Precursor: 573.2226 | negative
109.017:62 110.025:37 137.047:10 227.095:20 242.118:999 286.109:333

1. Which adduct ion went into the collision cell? [2M-H]-
2. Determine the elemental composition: C16H17NO4
3. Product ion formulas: 286.109 C16H16NO4-; 242.118 C15H16NO2-; 110.025 C5H4NO2-; 109.017 C5H3NO2-
4. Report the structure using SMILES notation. Cc1cccc(C(C)(C)NC(=O)c2cc(C(=O)O)co2)c1
5. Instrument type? Bruker timsTOF Pro 2
6. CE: 40 eV
7. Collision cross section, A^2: 252.4
